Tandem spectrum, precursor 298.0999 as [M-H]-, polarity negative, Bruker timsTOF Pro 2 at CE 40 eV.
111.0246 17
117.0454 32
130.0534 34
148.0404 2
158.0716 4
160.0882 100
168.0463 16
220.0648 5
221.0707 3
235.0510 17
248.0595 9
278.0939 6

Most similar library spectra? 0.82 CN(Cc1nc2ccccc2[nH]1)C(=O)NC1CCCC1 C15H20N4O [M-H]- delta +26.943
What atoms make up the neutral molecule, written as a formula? C16H14FN3O2
MS2 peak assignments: 248.0595 C15H8N2O2-; 168.0463 C8H7FNO2-; 160.0882 C9H10N3-; 130.0534 C8H6N2-; 117.0454 C7H5N2-
Compound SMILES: CN(Cc1nc2ccccc2[nH]1)C(=O)c1ccc(O)cc1F
Identified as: N-[(1H-1,3-benzodiazol-2-yl)methyl]-2-fluoro-4-hydroxy-N-methylbenzamide
